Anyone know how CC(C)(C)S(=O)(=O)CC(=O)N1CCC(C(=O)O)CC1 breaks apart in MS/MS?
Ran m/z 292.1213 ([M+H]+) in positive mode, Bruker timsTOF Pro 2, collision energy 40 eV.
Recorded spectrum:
(82.0655 | 19)
(84.0450 | 10)
(84.0817 | 45)
(94.0652 | 4)
(110.0608 | 13)
(112.0761 | 100)
(114.0556 | 17)
(126.0921 | 36)
(128.0712 | 93)
(130.0869 | 47)
(136.0763 | 9)
(154.0870 | 93)
(156.0661 | 32)
(171.0889 | 4)
(172.0976 | 18)
(176.0382 | 6)
CCS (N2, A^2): 164.9
